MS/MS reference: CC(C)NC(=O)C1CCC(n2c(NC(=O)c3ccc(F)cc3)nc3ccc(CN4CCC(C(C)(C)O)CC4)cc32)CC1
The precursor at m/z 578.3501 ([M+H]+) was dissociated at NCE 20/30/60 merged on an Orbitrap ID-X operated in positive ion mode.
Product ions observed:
{"ions": [[58.065,4],[81.070,3],[86.060,7],[123.024,100],[146.071,16],[147.055,14],[168.139,14],[253.145,26],[268.088,30],[295.192,10],[435.219,51],[578.350,3]]}
